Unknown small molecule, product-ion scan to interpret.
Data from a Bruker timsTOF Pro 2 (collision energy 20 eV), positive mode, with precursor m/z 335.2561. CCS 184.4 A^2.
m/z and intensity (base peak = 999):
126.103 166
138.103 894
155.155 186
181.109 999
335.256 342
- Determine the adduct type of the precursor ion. [M+H]+
- Formula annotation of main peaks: 181.109 C8H13N4O+, 155.155 C9H19N2+, 138.103 C7H12N3+
- What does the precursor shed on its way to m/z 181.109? C9H18N2
- Which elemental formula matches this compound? C17H30N6O
- Structure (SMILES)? CC1CN(C(=O)NCc2cnc(N(C)C)n2C)CCN(C2CC2)C1
